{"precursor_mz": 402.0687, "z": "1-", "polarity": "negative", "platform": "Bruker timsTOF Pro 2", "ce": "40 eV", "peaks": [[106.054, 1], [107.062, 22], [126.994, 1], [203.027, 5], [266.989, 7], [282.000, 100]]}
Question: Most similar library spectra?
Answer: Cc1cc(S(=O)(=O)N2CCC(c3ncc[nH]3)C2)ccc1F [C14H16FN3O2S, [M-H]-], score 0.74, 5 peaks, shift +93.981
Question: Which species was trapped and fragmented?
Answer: [M-H]-
Question: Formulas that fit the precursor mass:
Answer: C19H18ClN3O3S (+0.6 ppm), C9H19Cl2F4N7S (+5.9 ppm), C13H15F5N3O4P (+9.8 ppm); 203 CHNOPSFCl formulas within 10 ppm
Question: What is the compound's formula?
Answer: C19H18ClN3O3S
Question: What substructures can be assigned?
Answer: sulfonamide, benzene ring, pyrrolidine, imidazole, aryl chloride
Question: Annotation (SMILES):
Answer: O=S(=O)(c1ccc(Oc2ccccc2Cl)cc1)N1CCCC1c1ncc[nH]1
